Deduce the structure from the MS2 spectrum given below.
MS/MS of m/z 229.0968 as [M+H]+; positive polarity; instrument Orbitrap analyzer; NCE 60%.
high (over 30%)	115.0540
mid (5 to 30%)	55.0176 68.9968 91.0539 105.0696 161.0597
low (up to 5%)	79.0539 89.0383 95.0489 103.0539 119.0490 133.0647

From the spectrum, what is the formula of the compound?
C13H12N2O2
Output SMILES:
O=C(O)C=Cc1ccc(Cn2ccnc2)cc1
Compound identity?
ozagrel
